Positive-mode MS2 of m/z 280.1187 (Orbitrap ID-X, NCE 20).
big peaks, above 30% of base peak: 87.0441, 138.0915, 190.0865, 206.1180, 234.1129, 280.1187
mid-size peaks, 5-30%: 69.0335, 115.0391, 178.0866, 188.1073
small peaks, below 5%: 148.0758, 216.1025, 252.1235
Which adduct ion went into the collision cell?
[M+H]+
Mass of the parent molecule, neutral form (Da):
279.1107
Empirical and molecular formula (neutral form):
C14H17NO5
RDB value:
7
Which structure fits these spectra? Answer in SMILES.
Cc1ccc(NC(=O)C2CCC(C(=O)O)O2)c(C)c1O
Which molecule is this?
rac-(2R,5S)-5-[(3-hydroxy-2,4-dimethylphenyl)carbamoyl]oxolane-2-carboxylic acid
